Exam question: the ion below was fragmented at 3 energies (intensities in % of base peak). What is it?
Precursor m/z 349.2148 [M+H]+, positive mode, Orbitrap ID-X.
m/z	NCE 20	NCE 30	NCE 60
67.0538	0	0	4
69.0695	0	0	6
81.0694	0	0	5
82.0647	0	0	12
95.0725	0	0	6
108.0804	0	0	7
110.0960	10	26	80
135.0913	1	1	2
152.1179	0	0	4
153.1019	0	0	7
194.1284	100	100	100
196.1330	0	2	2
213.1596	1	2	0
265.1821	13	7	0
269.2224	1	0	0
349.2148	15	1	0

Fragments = 265.1821 C14H22FN4+; 194.1284 C10H16N3O+; 110.0960 C7H12N+; 82.0647 C5H8N+
Formula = C17H25FN6O
Smiles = CCc1ncnc(N(C)CC2CCN(Cc3noc(C)n3)CC2)c1F
